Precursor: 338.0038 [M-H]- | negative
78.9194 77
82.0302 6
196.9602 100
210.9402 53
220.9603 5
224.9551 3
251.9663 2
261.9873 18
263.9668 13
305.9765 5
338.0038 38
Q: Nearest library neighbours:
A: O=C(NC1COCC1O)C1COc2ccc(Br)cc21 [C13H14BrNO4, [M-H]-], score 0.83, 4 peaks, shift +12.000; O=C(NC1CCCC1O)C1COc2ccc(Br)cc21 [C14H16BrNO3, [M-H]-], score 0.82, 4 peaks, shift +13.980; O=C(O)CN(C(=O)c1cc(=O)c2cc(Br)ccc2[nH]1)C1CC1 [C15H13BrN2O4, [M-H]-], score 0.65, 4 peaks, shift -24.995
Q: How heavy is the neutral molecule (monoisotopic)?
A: 339.0106
Q: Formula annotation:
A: C14H14BrNO4
Q: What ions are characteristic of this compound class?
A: 78.9194 = bromide
Q: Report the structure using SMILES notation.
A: COC(=O)C1(NC(=O)C2COc3ccc(Br)cc32)CC1
Q: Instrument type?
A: Bruker timsTOF Pro 2
Q: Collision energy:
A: 20/40/60 eV combined
Q: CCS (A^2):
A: 167.7
